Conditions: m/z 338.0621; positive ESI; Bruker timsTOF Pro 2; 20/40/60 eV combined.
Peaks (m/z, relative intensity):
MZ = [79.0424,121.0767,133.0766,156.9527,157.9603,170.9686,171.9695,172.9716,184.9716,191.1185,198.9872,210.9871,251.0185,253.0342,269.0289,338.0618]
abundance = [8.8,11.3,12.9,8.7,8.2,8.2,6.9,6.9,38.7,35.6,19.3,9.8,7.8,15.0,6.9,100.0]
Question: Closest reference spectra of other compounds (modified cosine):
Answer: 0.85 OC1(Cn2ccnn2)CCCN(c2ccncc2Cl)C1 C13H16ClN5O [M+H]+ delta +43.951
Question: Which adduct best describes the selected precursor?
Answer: [M+H]+
Question: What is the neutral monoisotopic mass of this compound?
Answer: 337.0538
Question: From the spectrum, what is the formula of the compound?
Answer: C13H16BrN5O
Question: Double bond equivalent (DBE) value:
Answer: 8
Question: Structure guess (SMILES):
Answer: OC1(Cn2ccnn2)CCCN(c2ccncc2Br)C1
